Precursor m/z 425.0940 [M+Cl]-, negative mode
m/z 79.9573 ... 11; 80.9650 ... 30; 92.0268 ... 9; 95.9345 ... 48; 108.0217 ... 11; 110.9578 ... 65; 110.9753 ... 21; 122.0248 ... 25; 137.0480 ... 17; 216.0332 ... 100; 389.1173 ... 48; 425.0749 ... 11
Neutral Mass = 390.1249
Candidate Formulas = C19H22N2O5S (-0.9 ppm), C15H18F4N6S (-1.0 ppm), C12H19F5N6OS (-3.9 ppm), C20H24ClN2O2P (-4.6 ppm); 74 CHNOPSFCl formulas within 5 ppm
Formula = C19H22N2O5S
Fragments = 389.1173 C19H21N2O5S-, 216.0332 C8H10NO4S-, 79.9573 O3S-
Neutral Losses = ClH (hydrogen chloride) to 389.1173
Smiles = COc1ccc(OC)c(S(=O)(=O)NCC2CC(=O)N(c3ccccc3)C2)c1
Instrument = Orbitrap ID-X, MSn scans merged into one pseudo-MS2
Collision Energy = stepped or merged NCE 20/30/40/60
